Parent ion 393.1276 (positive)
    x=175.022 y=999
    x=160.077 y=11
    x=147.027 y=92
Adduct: [M+H]+. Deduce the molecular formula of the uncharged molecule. C22H20N2O3S. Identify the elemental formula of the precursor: C22H21N2O3S+. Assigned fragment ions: 175.022 C10H7OS+, 147.027 C9H7S+. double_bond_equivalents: 14. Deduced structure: c1ccc2sc(C(=O)NC(Cc3c[nH]c4ccccc34)C(=O)OC)c(C)c2c1. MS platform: Bruker timsTOF Pro 2. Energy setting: 40 eV. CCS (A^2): 188.2.
